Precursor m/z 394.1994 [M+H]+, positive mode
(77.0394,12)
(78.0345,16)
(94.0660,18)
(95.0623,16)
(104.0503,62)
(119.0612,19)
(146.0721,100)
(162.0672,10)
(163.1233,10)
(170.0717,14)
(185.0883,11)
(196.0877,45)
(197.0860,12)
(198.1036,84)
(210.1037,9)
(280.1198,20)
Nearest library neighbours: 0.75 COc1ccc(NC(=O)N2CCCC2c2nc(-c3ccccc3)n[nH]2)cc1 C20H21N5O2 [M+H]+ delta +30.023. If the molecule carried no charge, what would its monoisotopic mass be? 393.1913. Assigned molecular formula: C20H23N7O2. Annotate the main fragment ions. 198.1036 C12H12N3+, 196.0877 C12H10N3+, 146.0721 C8H8N3+, 119.0612 C7H7N2+, 78.0345 C5H4N+. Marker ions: 77.0394 = phenyl. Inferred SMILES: CC1(Cn2cc(C(=O)N3CCCC3c3nc(-c4ccccc4)n[nH]3)nn2)COC1. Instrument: Bruker timsTOF Pro 2. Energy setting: 60 eV. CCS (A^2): 200.3.
